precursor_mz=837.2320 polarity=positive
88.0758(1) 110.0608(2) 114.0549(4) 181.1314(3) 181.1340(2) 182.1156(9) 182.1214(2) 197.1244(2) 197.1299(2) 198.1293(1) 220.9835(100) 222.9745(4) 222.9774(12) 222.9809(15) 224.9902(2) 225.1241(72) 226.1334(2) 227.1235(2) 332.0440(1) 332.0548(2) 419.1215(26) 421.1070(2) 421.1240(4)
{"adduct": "[2M+H]+", "formula": "C21H23ClN2O3S", "fragments": "225.1241 C11H17N2O3+; 182.1156 C10H16NO2+; 114.0549 C5H8NO2+", "groups": "amide; benzene ring; piperidine; morpholine; thiophene; aryl chloride", "smiles": "O=C(c1ccc(-c2ccc(Cl)cc2)s1)N1CCCC(C(=O)N2CCOCC2)C1", "name": "4-{1-[5-(4-chlorophenyl)thiophene-2-carbonyl]piperidine-3-carbonyl}morpholine", "instrument": "Bruker timsTOF Pro 2", "collision_energy": "60 eV", "ccs": "290.9"}
